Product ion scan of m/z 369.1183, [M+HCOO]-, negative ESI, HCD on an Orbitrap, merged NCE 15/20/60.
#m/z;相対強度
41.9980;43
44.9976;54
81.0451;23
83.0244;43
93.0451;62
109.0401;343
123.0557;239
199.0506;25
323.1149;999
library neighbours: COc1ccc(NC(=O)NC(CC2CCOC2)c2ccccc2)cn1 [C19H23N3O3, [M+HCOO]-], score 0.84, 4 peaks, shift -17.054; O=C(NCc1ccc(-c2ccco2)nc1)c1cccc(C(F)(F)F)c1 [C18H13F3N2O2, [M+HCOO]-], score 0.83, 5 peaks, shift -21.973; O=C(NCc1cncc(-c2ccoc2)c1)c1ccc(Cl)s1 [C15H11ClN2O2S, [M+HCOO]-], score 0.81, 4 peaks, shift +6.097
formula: C17H16N4O3
rdbe: 12
groups: amide, pyridine, furan, pyrimidine
smiles: Cc1cc(=O)n(CC(=O)NCc2ccc(-c3ccoc3)nc2)cn1
